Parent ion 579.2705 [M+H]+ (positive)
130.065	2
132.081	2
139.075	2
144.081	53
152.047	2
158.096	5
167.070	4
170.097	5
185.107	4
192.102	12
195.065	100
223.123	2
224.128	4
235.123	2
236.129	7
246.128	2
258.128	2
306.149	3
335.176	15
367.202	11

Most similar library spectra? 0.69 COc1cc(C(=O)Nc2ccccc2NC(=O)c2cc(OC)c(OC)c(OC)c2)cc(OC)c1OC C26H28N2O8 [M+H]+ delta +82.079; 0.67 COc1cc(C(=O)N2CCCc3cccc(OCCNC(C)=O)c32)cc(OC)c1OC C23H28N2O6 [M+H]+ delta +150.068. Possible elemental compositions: C25H38N8O6S (-0.5 ppm), C32H38N2O8 (+0.7 ppm), C23H48FN2O7PS2 (+1.3 ppm), C28H43ClF3N2O3P (-3.4 ppm), C21H39F5N8OS2 (+4.1 ppm); 228 CHNOPSFCl formulas within 5 ppm. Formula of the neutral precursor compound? C32H38N2O8. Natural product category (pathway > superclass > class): Alkaloids > Tryptophan alkaloids > Yohimbine-like alkaloids. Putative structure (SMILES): C1(OC)C(OC(=O)c2cc(OC)c(OC)c(OC)c2)CC2CN3CCc4c([nH]c5ccccc45)C3CC2C1C(=O)OC. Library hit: Deserpidine. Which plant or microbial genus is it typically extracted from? Rauvolfia. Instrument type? Orbitrap ID-X. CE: NCE 45%.
